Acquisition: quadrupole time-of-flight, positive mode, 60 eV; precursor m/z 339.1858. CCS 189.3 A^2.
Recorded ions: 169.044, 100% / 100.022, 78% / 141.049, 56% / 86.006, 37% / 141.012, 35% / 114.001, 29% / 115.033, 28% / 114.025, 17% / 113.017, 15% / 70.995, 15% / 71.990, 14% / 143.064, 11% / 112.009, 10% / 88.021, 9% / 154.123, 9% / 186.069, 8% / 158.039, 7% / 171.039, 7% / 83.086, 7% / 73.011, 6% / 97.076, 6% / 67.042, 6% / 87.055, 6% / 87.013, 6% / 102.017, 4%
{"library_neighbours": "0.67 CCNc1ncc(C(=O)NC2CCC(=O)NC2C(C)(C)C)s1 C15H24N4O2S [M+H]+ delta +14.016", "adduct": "[M+H]+", "formula": "C16H26N4O2S", "fragments": "169.044 C7H9N2OS+, 143.064 C6H11N2S+, 141.049 C6H9N2S+, 141.012 C5H5N2OS+, 115.033 C4H7N2S+, 114.025 C4H6N2S+, 113.017 C4H5N2S+, 100.022 C4H6NS+", "rdbe": "6", "smiles": "CCNc1nc(C)c(C(=O)NCCNC(=O)CC2CCCC2)s1"}
